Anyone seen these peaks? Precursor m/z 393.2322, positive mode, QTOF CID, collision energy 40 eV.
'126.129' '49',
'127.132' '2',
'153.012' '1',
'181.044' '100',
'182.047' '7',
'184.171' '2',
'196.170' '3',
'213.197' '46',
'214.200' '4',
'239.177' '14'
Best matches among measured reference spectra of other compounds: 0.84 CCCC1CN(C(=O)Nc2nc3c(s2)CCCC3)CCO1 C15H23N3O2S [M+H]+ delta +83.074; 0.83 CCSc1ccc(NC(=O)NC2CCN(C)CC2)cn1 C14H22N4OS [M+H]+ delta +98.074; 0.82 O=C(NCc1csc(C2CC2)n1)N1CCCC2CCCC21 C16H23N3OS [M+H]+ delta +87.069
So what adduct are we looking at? [M+H]+
Possible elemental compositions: C20H32N4O2S (+0.8 ppm), C16H33F4N2O2P (+8.5 ppm), C15H30ClFN8O (+8.7 ppm); 56 CHNOPSFCl formulas within 10 ppm
Formula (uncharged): C20H32N4O2S
Detected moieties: tertiary amine, urea, piperidine, morpholine, thiazole
Deduced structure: O=C(Nc1nc2c(s1)CCCC2)N1CCC(CCCN2CCOCC2)CC1
